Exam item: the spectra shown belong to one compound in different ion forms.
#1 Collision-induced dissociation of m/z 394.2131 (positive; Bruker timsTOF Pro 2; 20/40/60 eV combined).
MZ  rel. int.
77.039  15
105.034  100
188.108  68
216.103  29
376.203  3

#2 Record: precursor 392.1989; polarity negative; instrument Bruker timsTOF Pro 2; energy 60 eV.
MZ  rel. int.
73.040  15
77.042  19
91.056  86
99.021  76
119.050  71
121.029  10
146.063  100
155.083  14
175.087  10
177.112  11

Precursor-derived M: 393.2058 from 394.2131 as [M+H]+; 393.2062 from 392.1989 as [M-H]-.
Formula: C23H27N3O3
Fragments: from the [M-H]- precursor, 146.063 C9H8NO-, 119.050 C8H7O-, 99.021 C3H3N2O2-, 91.056 C7H7-, 73.040 C2H5N2O-
Smiles: CC1(C(=O)NCC(=O)NCCc2ccccc2)CCCN1C(=O)c1ccccc1
